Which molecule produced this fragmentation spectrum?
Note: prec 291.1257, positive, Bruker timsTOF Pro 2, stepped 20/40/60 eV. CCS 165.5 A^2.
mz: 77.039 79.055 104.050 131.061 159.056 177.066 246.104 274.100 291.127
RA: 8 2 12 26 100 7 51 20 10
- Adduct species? [M+H]+
- Neutral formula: C14H15FN4O2
- What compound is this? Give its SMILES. Cc1ccn2cc(C(=O)N3CC(F)CC3C(N)=O)nc2c1
